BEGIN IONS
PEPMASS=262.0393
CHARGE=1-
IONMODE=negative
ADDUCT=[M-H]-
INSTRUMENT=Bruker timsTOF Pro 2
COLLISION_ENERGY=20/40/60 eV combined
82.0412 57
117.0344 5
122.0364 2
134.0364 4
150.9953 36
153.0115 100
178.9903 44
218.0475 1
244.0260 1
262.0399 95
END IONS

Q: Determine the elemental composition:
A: C12H10ClN3O2
Q: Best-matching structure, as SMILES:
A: O=C(Nc1cn[nH]c1)C1Cc2cc(Cl)ccc2O1
